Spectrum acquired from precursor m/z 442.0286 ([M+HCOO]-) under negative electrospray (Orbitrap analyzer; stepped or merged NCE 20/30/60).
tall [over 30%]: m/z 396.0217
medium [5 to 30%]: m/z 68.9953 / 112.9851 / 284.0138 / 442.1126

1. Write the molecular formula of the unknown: C16H10ClF6NO2
2. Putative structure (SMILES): O=C(Nc1ccc(C(O)(C(F)(F)F)C(F)(F)F)cc1)c1ccccc1Cl
